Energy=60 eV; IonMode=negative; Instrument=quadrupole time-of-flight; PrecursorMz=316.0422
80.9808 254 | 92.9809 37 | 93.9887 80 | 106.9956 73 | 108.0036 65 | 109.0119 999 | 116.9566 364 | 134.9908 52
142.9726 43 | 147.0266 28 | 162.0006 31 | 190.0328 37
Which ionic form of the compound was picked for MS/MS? [M-H]-
Formula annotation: C13H16ClNO4S
Which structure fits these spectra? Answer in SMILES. O=C(O)CC1CN(C(=O)CCc2ccc(Cl)s2)CCO1
